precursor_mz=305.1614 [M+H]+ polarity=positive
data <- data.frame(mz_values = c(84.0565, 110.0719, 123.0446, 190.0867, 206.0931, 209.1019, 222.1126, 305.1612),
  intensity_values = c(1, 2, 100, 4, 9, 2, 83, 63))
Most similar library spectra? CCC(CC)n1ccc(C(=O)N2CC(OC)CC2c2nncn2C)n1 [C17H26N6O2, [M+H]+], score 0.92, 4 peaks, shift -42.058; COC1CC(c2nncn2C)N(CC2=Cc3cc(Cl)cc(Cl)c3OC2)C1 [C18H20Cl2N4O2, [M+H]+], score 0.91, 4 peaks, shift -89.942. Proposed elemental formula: C15H20N4O3. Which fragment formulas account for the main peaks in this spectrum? 222.1126 C12H16NO3+; 190.0867 C11H12NO2+; 123.0446 C7H7O2+. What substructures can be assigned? amide, methoxy, pyrrolidine, furan. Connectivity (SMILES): COC1CC(c2nncn2C)N(C(=O)c2oc(C)cc2C)C1. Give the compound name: 3-[(2S,4R)-1-(3,5-dimethylfuran-2-carbonyl)-4-methoxypyrrolidin-2-yl]-4-methyl-4H-1,2,4-triazole. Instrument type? Bruker timsTOF Pro 2. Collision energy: 20 eV. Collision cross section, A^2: 173.3.
